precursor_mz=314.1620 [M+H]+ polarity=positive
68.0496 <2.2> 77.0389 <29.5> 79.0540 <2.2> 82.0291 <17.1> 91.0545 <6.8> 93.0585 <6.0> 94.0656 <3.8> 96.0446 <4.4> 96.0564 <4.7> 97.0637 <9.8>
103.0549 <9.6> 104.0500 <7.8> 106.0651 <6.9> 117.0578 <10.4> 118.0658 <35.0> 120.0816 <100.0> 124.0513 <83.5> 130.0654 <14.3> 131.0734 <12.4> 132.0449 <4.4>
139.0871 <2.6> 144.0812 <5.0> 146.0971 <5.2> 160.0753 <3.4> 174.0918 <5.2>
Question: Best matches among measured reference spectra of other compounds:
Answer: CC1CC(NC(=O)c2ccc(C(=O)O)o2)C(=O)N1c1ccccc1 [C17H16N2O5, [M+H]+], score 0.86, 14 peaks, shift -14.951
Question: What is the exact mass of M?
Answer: 313.1539
Question: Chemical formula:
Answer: C16H19N5O2
Question: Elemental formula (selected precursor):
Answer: C16H20N5O2+
Question: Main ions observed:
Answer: 131.0734 C9H9N+; 130.0654 C9H8N+; 124.0513 C5H6N3O+; 120.0816 C8H10N+; 118.0658 C8H8N+; 117.0578 C8H7N+; 82.0291 C4H4NO+; 77.0389 C6H5+
Question: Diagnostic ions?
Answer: 77.0389 = phenyl
Question: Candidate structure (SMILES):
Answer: CC1CC(NC(=O)Cc2cnnn2C)C(=O)N1c1ccccc1
Question: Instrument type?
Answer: Bruker timsTOF Pro 2
Question: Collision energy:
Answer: 60 eV
Question: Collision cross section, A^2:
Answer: 177.9
